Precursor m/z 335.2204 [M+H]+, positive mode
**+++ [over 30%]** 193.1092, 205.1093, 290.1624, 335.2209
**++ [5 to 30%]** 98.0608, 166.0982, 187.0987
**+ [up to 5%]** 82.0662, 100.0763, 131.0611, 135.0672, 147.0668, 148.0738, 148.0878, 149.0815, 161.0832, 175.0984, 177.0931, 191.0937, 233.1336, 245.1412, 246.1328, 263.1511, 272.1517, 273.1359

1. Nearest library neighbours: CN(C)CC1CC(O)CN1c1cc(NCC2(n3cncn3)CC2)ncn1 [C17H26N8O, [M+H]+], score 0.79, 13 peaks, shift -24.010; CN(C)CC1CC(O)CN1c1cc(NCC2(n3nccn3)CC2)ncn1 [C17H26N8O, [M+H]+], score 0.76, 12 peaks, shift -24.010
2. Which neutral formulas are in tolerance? C18H29F3O2 (+3.5 ppm), C16H26N6O2 (+4.2 ppm), C18H35FS2 (-9.9 ppm); 19 CHNOPSFCl formulas within 10 ppm
3. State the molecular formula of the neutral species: C16H26N6O2
4. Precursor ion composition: C16H27N6O2+
5. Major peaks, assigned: 290.1624 C14H20N5O2+; 205.1093 C10H13N4O+; 193.1092 C9H13N4O+; 166.0982 C8H12N3O+; 98.0608 C5H8NO+
6. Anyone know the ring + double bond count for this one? 7
7. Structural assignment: CN(C)CC1CC(O)CN1c1cc(N2CC(CC(N)=O)C2)ncn1
8. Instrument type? Bruker timsTOF Pro 2
9. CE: 20/40/60 eV combined
10. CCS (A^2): 186.8
